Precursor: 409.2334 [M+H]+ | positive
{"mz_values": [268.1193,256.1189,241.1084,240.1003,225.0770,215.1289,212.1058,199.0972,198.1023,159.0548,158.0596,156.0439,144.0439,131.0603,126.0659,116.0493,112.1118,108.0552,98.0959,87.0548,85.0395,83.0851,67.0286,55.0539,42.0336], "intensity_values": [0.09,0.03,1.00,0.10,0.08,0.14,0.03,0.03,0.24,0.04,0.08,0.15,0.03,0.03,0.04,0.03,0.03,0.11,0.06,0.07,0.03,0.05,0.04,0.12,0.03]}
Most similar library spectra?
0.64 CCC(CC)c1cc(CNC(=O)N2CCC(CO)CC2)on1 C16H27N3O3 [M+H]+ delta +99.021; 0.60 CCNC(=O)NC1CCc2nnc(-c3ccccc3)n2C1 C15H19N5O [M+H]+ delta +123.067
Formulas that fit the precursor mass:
C21H38ClFO2S (-0.9 ppm), C19H32ClF3N4 (-1.6 ppm), C22H28N6O2 (-3.1 ppm), C14H29FN8O5 (+4.0 ppm); 36 CHNOPSFCl formulas within 5 ppm
Formula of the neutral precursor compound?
C22H28N6O2
Major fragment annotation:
268.1193 C14H14N5O+, 225.0770 C12H9N4O+, 98.0959 C6H12N+, 83.0851 C6H11+, 55.0539 C4H7+
Functional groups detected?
amide; aniline nitrogen; benzene ring; pyrimidine
Write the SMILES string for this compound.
C1CCC(N(C)C(=O)Cn2nc3cc(C)nc(Nc4ccccc4C)n3c2=O)CC1
MS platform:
Orbitrap ID-X
CE:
60% (normalized)
